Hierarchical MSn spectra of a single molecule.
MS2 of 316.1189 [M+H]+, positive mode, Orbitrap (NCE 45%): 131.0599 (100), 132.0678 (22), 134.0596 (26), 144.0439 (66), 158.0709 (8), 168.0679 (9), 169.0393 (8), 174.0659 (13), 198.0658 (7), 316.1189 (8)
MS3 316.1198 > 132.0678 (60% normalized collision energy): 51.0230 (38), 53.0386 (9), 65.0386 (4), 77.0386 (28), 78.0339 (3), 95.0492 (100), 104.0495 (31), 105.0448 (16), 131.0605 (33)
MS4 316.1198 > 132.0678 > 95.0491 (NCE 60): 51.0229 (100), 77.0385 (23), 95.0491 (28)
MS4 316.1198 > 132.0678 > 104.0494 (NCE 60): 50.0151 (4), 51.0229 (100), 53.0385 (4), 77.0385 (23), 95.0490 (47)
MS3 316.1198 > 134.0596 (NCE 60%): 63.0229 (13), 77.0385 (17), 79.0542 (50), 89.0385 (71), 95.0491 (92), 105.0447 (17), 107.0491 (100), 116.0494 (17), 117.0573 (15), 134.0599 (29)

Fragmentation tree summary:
C18H14N5O+ -(C10H6N3O)-> C8H8N2+ -(CH2N)-> C7H6N+
Neutral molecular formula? C18H13N5O. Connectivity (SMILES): c1cc(-c2nc(Cn3cnc4ccccc43)no2)c2[nH]ccc2c1.
